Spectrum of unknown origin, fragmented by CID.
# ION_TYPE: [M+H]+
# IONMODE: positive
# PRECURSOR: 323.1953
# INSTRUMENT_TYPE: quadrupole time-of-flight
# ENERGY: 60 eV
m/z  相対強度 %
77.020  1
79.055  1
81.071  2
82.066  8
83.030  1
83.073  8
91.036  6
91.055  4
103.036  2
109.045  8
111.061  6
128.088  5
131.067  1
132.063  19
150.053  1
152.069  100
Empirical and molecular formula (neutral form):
C15H25F3N2O2
Proposed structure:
COCCC1(CNC(=O)N2CCC(C(F)(F)F)C2(C)C)CC1
Name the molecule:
N-{[1-(2-methoxyethyl)cyclopropyl]methyl}-2,2-dimethyl-3-(trifluoromethyl)pyrrolidine-1-carboxamide
